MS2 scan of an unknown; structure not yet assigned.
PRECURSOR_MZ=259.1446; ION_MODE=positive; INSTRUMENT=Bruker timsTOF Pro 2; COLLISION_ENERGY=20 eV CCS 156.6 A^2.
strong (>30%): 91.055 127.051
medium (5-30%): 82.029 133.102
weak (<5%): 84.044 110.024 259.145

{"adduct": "[M+H]+", "formula": "C15H18N2O2", "smiles": "c1ccccc1CCC(C)NC(=O)c1cc(C)no1"}
